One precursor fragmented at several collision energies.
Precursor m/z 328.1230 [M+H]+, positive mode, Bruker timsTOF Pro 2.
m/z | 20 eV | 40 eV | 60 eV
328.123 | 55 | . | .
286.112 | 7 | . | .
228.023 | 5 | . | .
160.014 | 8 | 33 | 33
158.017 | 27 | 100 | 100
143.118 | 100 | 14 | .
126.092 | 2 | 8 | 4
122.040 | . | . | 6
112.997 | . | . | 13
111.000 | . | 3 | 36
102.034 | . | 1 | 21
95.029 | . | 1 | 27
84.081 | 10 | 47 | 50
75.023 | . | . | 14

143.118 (C7H15N2O+) is most intense at low collision energy but is overtaken by 158.017 (C7H6ClFN+) at high collision energy.
- Major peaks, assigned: 158.017 C7H6ClFN+, 143.118 C7H15N2O+, 111.000 C6H4Cl+, 102.034 C7H4N+, 95.029 C6H4F+, 84.081 C5H10N+, 75.023 C6H3+
- Formula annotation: C15H19ClFN3O2
- What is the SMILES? CC(=O)NC1CCCN(C(=O)CNc2c(F)cccc2Cl)C1
